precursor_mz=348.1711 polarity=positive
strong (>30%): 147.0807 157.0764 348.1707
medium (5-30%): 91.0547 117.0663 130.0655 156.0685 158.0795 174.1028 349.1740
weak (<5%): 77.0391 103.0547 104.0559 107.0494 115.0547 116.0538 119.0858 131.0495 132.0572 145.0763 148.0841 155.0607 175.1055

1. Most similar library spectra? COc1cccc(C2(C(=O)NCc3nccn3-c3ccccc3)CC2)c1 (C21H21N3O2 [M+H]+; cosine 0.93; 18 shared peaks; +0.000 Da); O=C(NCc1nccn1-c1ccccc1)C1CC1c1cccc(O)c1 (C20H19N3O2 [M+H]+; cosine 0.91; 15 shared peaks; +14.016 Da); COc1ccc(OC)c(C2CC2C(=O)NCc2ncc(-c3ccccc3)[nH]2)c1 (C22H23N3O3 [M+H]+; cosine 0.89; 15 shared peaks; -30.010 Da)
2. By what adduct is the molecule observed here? [M+H]+
3. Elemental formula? C21H21N3O2
4. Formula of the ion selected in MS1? C21H22N3O2+
5. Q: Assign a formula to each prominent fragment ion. 174.1028 C10H12N3+; 157.0764 C10H9N2+; 147.0807 C10H11O+; 130.0655 C9H8N+; 91.0547 C7H7+
6. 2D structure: COc1ccc2c(c1)C(C(=O)NCc1nccn1-c1ccccc1)CC2
7. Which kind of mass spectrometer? Bruker timsTOF Pro 2
8. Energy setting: 20/40/60 eV combined
9. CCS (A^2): 183.6
